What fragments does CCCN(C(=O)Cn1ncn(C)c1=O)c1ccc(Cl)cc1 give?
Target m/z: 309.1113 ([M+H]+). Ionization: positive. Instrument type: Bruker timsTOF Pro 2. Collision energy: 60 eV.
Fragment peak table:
112.051/1.00 C4H6N3O+
140.027/0.21 C7H7ClN+
93.058/0.14
118.065/0.08 C8H8N+
152.026/0.07 C8H7ClN+
105.058/0.07 C7H7N+
127.019/0.06
117.058/0.05 C8H7N+
128.027/0.05 C6H7ClN+
132.081/0.05 C9H10N+
111.001/0.04 C6H4Cl+
77.039/0.03 C6H5+
154.041/0.02 C8H9ClN+
91.055/0.02
Collision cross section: 170.4
